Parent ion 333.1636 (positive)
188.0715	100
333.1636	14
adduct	[M+H]+
formula	C18H24N2O2S
fragments	188.0715 C11H10NO2+
smiles	CC1(C)CCN(C(=O)c2ccc(N3CCCC3=O)cc2)CCS1
instrument	Bruker timsTOF Pro 2
collision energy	20 eV
ccs	184.1
